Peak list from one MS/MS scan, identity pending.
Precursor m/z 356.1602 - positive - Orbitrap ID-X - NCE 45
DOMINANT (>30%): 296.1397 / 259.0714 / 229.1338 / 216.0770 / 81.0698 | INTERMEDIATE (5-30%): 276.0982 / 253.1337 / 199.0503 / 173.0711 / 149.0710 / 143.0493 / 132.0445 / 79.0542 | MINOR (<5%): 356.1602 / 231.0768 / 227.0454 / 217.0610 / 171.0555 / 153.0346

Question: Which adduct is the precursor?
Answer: [M+H]+
Question: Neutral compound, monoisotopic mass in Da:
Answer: 355.1532
Question: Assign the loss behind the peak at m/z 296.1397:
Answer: C2H4O2
Question: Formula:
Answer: C19H21N3O4
Question: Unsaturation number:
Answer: 11
Question: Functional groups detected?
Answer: ester, amide, methoxy, benzene ring, pyrrolidine, pyrazole
Question: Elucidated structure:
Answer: COC(=O)Cc1cc(=O)n(-c2ccc(C(=O)N3C4CCC3CC4)cc2)[nH]1
